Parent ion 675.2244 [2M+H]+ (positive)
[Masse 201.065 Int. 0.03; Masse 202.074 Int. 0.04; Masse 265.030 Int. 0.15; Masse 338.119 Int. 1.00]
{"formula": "C15H19N3O4S", "instrument": "Bruker timsTOF Pro 2", "collision_energy": "stepped 20/40/60 eV", "ccs": "241.7"}
